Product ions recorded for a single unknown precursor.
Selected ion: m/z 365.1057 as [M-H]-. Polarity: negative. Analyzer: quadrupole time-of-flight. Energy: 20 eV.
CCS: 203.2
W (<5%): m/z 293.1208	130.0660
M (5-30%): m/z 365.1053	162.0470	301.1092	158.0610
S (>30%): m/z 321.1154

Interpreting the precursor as [M-H]- gives M = 365.1057 + 1.0073, i.e. 366.1130 Da.
formula_candidates=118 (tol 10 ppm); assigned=C19H15FN4O3; error=+0.4 ppm; rdbe=14
Identify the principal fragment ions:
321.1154 C18H14FN4O-, loss of carbon dioxide (CO2)
301.1092 C18H13N4O-, loss of CHFO2
293.1208 C17H14FN4-, loss of C2O3
162.0470 C8H5FN3-, loss of C11H9NO3
158.0610 C10H8NO-, loss of C9H6FN3O2
Bond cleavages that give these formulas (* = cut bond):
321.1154 *C1Cc2ccccc2CN1C(=O)c1ccc(-n2cncn2)c(F)c1
301.1092 *c1cc(C(=O)N2Cc3ccccc3CC2*)ccc1-n1cncn1
162.0470 *c1ccc(-n2cncn2)c(F)c1
These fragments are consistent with 2-[3-fluoro-4-(1H-1,2,4-triazol-1-yl)benzoyl]-1,2,3,4-tetrahydroisoquinoline-3-carboxylic acid, C19H15FN4O3 (O=C(O)C1Cc2ccccc2CN1C(=O)c1ccc(-n2cncn2)c(F)c1).
